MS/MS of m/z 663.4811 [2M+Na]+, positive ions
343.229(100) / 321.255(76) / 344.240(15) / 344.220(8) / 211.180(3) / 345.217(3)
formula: C19H32N2O2
smiles: C=C(C)CC(C)C(=O)N1CCCCCCNC(=O)C2CCCC21
instrument: Bruker timsTOF Pro 2
collision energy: 20 eV
ccs: 243.7
